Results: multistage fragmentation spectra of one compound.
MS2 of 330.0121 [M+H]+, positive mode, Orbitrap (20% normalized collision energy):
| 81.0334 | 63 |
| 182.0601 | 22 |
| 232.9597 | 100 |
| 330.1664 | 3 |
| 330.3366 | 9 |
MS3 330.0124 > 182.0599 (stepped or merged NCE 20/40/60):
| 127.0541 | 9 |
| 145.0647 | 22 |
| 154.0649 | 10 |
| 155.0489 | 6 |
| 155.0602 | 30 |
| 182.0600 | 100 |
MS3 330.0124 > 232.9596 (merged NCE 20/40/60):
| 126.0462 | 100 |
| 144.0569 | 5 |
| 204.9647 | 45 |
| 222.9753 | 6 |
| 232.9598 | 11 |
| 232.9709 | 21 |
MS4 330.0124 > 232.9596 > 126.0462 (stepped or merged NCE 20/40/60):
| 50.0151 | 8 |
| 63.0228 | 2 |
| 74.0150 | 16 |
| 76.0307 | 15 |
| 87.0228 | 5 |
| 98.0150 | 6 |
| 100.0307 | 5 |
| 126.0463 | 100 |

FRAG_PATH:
C16H13BrNO2+ -(C4H5BrO)-> C12H8NO+
C16H13BrNO2+ -(C5H7NO)-> C11H6BrO+ -(CBrO)-> C10H6+
Formula: C16H12BrNO2. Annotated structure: O=C(NCc1ccco1)c1cccc2c(Br)cccc12.
